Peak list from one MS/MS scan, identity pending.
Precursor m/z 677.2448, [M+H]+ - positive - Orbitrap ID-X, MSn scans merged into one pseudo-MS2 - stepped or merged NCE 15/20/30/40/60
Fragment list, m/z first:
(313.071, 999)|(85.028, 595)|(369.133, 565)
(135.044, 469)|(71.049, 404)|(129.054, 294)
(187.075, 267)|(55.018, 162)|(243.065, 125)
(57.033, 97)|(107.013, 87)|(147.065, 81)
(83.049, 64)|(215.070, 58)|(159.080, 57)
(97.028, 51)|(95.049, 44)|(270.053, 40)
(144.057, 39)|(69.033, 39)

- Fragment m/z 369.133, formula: C21H21O6+
- what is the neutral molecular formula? C33H40O15
- SMILES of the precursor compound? COc1ccc(-c2oc3c(CC=C(C)C)c(O)cc(O)c3c(=O)c2OC2OC(C)C(O)C(O)C2OC2OC(CO)C(O)C(O)C2O)cc1
- Title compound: Sagittatoside A
- State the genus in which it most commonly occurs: Epimedium
